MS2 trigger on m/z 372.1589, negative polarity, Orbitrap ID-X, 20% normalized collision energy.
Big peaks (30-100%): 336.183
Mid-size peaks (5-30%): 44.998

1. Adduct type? [M+Cl]-
2. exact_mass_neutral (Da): 337.1903
3. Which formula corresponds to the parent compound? C19H23N5O
4. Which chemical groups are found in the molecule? benzene ring; pyrazole; pyrimidine
5. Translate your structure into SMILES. c12cn[nH]c1nc(NCC1(c3ccc(C)cc3C)CCCC1)[nH]c2=O
